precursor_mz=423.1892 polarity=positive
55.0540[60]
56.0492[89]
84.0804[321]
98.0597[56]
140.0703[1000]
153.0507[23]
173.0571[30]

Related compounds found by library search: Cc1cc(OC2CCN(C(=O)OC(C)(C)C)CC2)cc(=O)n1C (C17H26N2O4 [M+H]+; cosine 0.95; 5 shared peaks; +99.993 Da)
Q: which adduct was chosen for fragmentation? [M+H]+
Determine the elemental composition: C22H25F3N2O3
Enter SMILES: Cc1cc(OC2CCN(C(=O)CCc3ccc(C(F)(F)F)cc3)CC2)cc(=O)n1C
MS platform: Orbitrap ID-X
Collision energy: NCE 60
